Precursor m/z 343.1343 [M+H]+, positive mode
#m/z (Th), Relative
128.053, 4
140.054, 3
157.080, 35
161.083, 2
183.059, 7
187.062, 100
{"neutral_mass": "342.1263", "candidate_formulas": "C11H22N2O10 (-1.2 ppm), C16H18N6OS (+2.2 ppm), C12H21ClF6N2 (-8.0 ppm), C17H23FO4S (-9.0 ppm); 72 CHNOPSFCl formulas within 10 ppm", "formula": "C16H18N6OS", "precursor_ion": "C16H19N6OS+", "rdbe": "11", "groups": "urea, pyridine, pyrazole, thiazole", "smiles": "CCc1cnc(CCNC(=O)Nc2ccc(-n3cccn3)nc2)s1", "instrument": "Bruker timsTOF Pro 2", "collision_energy": "20 eV", "ccs": "188.7"}
